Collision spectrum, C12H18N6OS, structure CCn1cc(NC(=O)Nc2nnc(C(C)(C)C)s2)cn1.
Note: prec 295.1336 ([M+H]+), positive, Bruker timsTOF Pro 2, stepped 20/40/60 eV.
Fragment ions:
102.012 = 32 (C2H4N3S+), 110.035 = 19 (C4H4N3O+), 112.087 = 18 (C5H10N3+), 127.991 = 12 (C3H2N3OS+), 138.067 = 43 (C6H8N3O+), 158.075 = 100 (C6H12N3S+), 184.054 = 24 (C7H10N3OS+), 295.134 = 51 (C12H19N6OS+)
Ion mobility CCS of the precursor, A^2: 175.3
